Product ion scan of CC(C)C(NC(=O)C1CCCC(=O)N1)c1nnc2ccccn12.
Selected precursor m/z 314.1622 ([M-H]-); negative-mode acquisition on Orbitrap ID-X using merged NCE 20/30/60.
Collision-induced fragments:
Ion m/z	91.0297	118.0411	195.1143	215.0943	217.1099	271.1079	296.1521	314.1626
Intensity	10	35	31	4	11	7	6	100
label	-	C6H4N3-	C10H15N2O2-	C11H11N4O-	C11H13N4O-	C13H13N5O2-	C16H18N5O-	C16H20N5O2-
